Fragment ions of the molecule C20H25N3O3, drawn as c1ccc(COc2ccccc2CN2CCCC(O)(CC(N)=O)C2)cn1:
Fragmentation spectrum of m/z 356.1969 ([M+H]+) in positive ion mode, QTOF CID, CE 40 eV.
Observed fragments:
mass = 91.055, 92.050, 96.081, 130.066, 154.066, 155.073, 156.081, 167.074, 168.081, 170.097, 180.081, 181.089, 183.069, 196.076, 198.092, 202.123
Abund = 2, 94, 3, 2, 2, 3, 3, 8, 6, 24, 3, 3, 14, 7, 100, 5
ion = C7H7+, C6H6N+, C6H10N+, C9H8N+, C11H8N+, C11H9N+, C11H10N+, C12H9N+, C12H10N+, C12H12N+, C13H10N+, C13H11N+, C12H9NO+, C13H10NO+, C13H12NO+, C13H16NO+
CCS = 179.7
